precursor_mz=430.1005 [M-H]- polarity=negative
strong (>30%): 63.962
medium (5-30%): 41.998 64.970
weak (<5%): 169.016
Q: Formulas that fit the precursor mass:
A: C14H22FNO13 (+0.6 ppm), C18H23ClFN3O4S (-0.9 ppm), C21H22ClN3O3S (+1.7 ppm), C13H27Cl2N7OS2 (-4.1 ppm), C21H22ClF4NS (-4.6 ppm); 121 CHNOPSFCl formulas within 5 ppm
Q: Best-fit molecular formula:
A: C21H22ClN3O3S
Q: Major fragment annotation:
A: 41.998 CNO-
Q: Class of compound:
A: Benzenoids > Benzene and substituted derivatives > Sulfanilides
Q: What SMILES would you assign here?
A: O=C(NCCc1c[nH]c2ccccc12)c1ccc(Cl)c(N2CCCCS2(=O)=O)c1
Q: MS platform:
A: Orbitrap ID-X
Q: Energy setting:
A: NCE 60%
